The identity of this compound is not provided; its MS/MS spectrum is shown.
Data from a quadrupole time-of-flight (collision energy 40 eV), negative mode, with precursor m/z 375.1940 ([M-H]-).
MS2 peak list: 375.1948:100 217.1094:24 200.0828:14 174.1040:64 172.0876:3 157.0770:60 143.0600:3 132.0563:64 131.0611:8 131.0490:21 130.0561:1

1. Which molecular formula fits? C21H24N6O
2. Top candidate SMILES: Cc1nc2c(cnn2C(C)C)cc1C(=O)NCCCc1nc2ccccc2[nH]1
